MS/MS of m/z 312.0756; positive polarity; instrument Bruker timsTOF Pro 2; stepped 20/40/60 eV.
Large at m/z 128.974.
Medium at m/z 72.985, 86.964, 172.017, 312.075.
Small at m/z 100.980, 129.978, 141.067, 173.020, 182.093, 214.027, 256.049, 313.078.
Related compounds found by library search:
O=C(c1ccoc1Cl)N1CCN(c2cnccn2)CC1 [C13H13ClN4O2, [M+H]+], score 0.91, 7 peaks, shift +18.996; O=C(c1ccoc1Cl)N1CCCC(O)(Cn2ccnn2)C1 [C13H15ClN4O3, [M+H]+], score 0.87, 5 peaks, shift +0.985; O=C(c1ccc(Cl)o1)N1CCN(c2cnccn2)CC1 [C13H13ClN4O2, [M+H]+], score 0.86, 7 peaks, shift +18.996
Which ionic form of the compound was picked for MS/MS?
[M+H]+
Anyone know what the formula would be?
C13H14ClN3O4
Unsaturation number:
8
Functional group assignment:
amide; morpholine; furan; aryl chloride
SMILES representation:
CCc1nnc(C2CN(C(=O)c3ccoc3Cl)CCO2)o1
